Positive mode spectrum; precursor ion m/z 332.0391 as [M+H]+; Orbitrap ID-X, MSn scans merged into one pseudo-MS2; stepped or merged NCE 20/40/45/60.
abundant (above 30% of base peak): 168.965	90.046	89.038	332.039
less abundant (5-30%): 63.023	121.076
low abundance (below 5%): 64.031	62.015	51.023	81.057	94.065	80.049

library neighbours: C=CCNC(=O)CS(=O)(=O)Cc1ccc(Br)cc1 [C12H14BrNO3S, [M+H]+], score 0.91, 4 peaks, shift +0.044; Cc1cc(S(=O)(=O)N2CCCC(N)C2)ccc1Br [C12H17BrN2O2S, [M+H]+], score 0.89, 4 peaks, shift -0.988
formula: C15H14BrN3O
groups: amide, benzene ring, aryl bromide
smiles: O=C(NCc1ccc(Br)cc1)c1cc2c(nn1)CCC2
